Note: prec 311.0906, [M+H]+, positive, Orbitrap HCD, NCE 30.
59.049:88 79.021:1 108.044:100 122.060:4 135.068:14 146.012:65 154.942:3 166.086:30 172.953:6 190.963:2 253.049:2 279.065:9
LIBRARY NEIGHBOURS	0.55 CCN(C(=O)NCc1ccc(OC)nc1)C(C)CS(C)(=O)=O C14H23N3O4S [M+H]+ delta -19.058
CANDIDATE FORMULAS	C13H15ClN4O3 (+0.2 ppm), C8H12F2N6O5 (-1.3 ppm), C16H16F2O2S (-1.9 ppm), C9H16F2N6S2 (-4.1 ppm); 32 CHNOPSFCl formulas within 5 ppm
FORMULA	C13H15ClN4O3
PRECURSOR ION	C13H16ClN4O3+
GROUPS	methoxy, pyridine, aryl chloride
SMILES	COCCOc1ccc(CNc2cn[nH]c(=O)c2Cl)cn1
